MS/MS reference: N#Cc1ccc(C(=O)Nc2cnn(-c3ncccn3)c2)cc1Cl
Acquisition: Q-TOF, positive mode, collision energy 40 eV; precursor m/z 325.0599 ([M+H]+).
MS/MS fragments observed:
79.0297 2 C4H3N2+
100.0186 3 C7H2N+
108.0565 5
118.0404 3
135.9956 21 C7H3ClN+
154.0065 2 C7H5ClNO+
163.0064 4 C8H4ClN2+
163.9924 100 C8H3ClNO+
175.0067 5
230.0121 8 C11H5ClN3O+
307.0493 3 C15H8ClN6+
325.0617 4 C15H10ClN6O+
